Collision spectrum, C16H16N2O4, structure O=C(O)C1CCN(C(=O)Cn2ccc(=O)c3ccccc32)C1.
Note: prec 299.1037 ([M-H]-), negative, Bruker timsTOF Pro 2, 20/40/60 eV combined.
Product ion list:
• 102.034;12
• 114.055;30 "C5H8NO2-"
• 128.050;9 "C9H6N-"
• 130.065;5 "C9H8N-"
• 144.046;17 "C9H6NO-"
• 157.054;12 "C10H7NO-"
• 158.061;100 "C10H8NO-"
• 184.040;26 "C11H6NO2-"
• 255.114;69 "C15H15N2O2-"
• 269.093;3 "C15H13N2O3-"
• 299.103;78 "C16H15N2O4-"
CCS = 180.0
